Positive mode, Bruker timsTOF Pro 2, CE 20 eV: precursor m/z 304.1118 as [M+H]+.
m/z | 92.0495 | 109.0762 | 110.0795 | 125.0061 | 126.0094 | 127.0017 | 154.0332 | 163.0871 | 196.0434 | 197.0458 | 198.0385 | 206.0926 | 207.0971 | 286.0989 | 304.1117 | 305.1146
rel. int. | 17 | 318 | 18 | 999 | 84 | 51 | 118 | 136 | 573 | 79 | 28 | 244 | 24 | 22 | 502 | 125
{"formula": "C15H17N3O2S", "name": "3-[(3-methylthiophen-2-yl)formamido]-N-[(pyridin-3-yl)methyl]propanamide", "smiles": "N(Cc1cccnc1)C(=O)CCNC(=O)c1sccc1C"}
